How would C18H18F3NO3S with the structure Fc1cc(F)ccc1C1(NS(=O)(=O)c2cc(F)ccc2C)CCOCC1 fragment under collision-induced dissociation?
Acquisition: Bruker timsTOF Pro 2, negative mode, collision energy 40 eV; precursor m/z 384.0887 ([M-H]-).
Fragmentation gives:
Ion m/z	rel_int
93.0140	15
113.0202	32
123.0612	100
176.0878	7
225.0266	3
240.0498	86
270.0610	5
384.0890	4
Collision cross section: 174.0
